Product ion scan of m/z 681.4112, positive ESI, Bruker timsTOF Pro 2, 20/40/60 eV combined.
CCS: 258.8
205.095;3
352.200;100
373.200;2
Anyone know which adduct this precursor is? [2M+Na]+. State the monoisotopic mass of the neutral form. 329.2103. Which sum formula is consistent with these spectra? C19H27N3O2. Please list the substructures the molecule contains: amide; urea; benzene ring; piperidine; pyrrolidine. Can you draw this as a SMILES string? CC(=O)N1CCC(CNC(=O)N2CCC(c3ccccc3)C2)CC1.
